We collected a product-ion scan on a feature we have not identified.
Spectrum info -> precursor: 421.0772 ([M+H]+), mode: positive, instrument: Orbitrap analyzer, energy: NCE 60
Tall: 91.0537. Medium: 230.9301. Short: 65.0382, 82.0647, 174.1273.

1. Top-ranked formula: C19H21IN2O
2. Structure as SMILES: O=C(NC1CCN(Cc2ccccc2)CC1)c1ccc(I)cc1
3. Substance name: 4-IBP
